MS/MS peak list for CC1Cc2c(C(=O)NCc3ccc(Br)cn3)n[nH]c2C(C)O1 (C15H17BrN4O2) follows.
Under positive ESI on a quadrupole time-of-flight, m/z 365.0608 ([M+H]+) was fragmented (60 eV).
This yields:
below 5%: 67.0184 80.0501 [C5H6N+]
5-30%: 77.0388 [C6H5+] 90.0342 [C6H4N+] 91.0419 [C6H5N+] 142.9497 179.0823 [C9H11N2O2+]
above 30% of base peak: 135.0560 [C7H7N2O+] 169.9608 [C6H5BrN+]
CCS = 181.2
